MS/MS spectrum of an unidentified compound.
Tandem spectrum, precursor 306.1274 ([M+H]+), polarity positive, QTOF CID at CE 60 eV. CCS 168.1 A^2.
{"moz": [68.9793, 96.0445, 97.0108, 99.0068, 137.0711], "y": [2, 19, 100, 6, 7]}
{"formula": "C15H19N3O2S", "smiles": "CCN(Cc1cccs1)C(=O)Cc1c(C)nc(C)[nH]c1=O"}
